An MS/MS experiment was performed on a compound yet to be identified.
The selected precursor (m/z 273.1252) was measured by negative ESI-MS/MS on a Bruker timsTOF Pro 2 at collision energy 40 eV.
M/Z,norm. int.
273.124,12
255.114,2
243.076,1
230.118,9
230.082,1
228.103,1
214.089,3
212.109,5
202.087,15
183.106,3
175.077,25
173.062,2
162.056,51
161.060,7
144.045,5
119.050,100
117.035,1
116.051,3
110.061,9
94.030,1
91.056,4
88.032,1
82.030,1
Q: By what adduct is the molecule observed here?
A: [M-H]-
Q: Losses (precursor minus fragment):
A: CHNO (isocyanic acid) to 230.118
Q: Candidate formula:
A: C15H18N2O3
Q: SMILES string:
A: CC1NC(=O)CCC1NC(=O)c1ccc2c(c1)COC2
